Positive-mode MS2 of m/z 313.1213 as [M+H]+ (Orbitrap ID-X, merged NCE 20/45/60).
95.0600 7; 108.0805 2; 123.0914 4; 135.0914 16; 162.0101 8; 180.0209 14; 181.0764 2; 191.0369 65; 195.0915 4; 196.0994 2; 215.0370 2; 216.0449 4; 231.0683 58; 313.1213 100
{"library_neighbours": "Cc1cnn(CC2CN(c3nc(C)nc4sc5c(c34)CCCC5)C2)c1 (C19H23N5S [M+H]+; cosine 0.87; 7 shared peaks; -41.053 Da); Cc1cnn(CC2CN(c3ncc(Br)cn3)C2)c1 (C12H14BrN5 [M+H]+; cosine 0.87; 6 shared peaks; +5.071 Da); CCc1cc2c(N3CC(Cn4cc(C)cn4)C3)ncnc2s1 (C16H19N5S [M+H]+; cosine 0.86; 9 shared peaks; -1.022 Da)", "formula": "C17H17ClN4", "groups": "benzene ring; pyridine; pyrazole; aryl chloride", "name": "6-chloro-2-{3-[(4-methyl-1H-pyrazol-1-yl)methyl]azetidin-1-yl}quinoline", "smiles": "Cc1cnn(CC2CN(c3ccc4cc(Cl)ccc4n3)C2)c1"}
